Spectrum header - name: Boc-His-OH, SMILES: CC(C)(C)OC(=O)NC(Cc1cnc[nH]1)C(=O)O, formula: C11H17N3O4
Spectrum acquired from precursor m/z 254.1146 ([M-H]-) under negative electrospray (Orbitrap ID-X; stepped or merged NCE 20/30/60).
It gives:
mz 41.9980 abund 31 | mz 137.0343 abund 23 | mz 180.0399 abund 100
